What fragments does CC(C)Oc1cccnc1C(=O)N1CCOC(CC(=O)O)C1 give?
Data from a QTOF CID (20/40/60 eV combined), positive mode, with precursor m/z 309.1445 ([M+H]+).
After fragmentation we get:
major [> 30 %]: [94.0289 [C5H4NO+]	110.0604 [C6H8NO+]	122.0241 [C6H4NO2+]	128.0710 [C6H10NO2+]	267.0981 [C12H15N2O5+]	309.1446 [C15H21N2O5+]]
moderate [5–30 %]: [86.0601 [C4H8NO+]	146.0816 [C6H12NO3+]]
